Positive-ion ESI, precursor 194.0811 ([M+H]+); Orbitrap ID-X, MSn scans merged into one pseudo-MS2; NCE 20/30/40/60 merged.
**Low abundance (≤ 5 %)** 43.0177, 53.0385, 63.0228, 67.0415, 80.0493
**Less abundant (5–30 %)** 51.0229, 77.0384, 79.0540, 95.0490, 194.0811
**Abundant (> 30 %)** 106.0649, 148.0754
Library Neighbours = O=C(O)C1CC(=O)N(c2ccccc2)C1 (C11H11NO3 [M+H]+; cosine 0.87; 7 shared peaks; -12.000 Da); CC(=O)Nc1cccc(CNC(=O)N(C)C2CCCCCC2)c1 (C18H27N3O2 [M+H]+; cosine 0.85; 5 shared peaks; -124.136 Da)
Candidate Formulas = C10H11NO3 (-0.4 ppm), C8H13F2NS (+0.8 ppm), C5H12ClN5O (+4.1 ppm)
Formula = C10H11NO3
Fragments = 148.0754 C9H10NO+, 106.0649 C7H8N+, 79.0540 C6H7+, 77.0384 C6H5+, 43.0177 C2H3O+
Class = Benzene and substituted derivatives
Name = actarit
Smiles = CC(=O)Nc1ccc(CC(=O)O)cc1
